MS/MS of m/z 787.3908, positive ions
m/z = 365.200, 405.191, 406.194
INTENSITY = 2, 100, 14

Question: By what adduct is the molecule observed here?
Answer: [2M+Na]+
Question: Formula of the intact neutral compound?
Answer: C21H26N4O3
Question: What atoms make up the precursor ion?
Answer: C42H52N8NaO6+
Question: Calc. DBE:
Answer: 11
Question: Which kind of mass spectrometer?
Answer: Bruker timsTOF Pro 2
Question: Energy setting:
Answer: 60 eV
Question: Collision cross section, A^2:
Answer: 281.8
